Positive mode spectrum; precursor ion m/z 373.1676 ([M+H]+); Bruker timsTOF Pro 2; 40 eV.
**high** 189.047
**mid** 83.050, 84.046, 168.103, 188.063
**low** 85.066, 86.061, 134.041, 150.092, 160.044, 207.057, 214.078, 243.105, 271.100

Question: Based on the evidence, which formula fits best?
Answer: C19H21FN4O3
Question: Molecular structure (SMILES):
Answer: O=C(NC1CCN(C2CCOCC2)C1=O)c1ccn(-c2ccccc2F)n1
Question: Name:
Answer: 1-(2-fluorophenyl)-N-[1-(oxan-4-yl)-2-oxopyrrolidin-3-yl]-1H-pyrazole-3-carboxamide
